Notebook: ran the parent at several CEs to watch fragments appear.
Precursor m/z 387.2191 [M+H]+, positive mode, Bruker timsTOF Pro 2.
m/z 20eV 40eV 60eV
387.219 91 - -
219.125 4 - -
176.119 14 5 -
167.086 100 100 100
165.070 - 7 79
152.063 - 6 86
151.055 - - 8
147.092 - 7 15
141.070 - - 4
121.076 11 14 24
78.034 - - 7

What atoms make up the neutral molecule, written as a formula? C24H26N4O
Any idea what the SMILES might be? O=C(CN1CCN(c2ccccn2)CC1)NC(c1ccccc1)c1ccccc1
